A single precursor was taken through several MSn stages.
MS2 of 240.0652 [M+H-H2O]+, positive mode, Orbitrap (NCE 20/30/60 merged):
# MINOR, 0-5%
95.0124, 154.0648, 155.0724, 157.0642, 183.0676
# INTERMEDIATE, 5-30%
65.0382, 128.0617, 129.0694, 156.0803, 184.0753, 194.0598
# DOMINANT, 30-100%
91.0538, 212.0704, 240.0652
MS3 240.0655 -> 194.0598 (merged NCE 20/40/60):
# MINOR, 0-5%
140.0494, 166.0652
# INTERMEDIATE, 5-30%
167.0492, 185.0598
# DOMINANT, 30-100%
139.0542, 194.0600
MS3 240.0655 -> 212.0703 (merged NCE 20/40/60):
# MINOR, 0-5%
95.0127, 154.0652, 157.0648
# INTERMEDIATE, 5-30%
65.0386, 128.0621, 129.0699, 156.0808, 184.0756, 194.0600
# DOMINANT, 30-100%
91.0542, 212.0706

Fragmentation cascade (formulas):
C14H10NO3+ -(CH2O2)-> C13H8NO+
C14H10NO3+ -(CO)-> C13H10NO2+
Formula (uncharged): C14H11NO4
Output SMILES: O=C(O)c1occc1CN1C(=O)Cc2ccccc21
Identity: 3-[(2-oxo-2,3-dihydro-1H-indol-1-yl)methyl]furan-2-carboxylic acid
